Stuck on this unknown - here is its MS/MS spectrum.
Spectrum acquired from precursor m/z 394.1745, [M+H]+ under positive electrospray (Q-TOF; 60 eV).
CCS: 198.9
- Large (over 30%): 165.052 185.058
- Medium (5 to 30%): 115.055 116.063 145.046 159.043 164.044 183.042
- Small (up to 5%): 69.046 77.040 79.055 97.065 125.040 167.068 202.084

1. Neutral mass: 393.1664
2. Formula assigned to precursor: C20H23F3N3O2+
3. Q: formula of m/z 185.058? C10H8F3+
4. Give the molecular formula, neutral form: C20H22F3N3O2
5. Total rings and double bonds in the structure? 10
6. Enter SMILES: O=C(NC1CC(Cn2ccnc2)CC1O)C1(c2cccc(C(F)(F)F)c2)CC1
